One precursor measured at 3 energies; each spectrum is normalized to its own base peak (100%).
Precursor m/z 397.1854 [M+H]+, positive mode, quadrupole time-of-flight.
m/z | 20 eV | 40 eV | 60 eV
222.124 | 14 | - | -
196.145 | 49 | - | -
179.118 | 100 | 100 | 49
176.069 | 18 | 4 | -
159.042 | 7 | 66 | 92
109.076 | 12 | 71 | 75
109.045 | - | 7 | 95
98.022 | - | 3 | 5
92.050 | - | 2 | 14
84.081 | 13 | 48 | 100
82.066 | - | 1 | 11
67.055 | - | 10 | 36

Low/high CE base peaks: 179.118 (C10H15N2O+) / 84.081 (C5H10N+).
Fragments	222.124 C11H16N3O2+, 196.145 C10H18N3O+, 179.118 C10H15N2O+, 176.069 C8H9F3N+, 159.042 C8H6F3+, 109.076 C6H9N2+, 92.050 C6H6N+, 84.081 C5H10N+
Formula	C19H23F3N4O2
Name	3-{1-[5-(propan-2-yl)-1,2,4-oxadiazol-3-yl]cyclopentyl}-1-(2,2,2-trifluoro-1-phenylethyl)urea
Smiles	FC(F)(F)C(NC(=O)NC1(c2noc(C(C)C)n2)CCCC1)c1ccccc1
